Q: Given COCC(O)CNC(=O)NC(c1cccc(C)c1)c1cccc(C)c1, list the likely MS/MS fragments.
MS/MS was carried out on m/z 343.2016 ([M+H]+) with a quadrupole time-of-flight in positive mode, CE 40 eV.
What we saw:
strong (>30%): 165.070 180.094 [C14H12+] 195.117 [C15H15+]
medium (5-30%): 106.087 [C4H12NO2+] 167.086 179.086 [C14H11+]
weak (<5%): 153.070 193.102 [C15H13+]
Collision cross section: 189.7
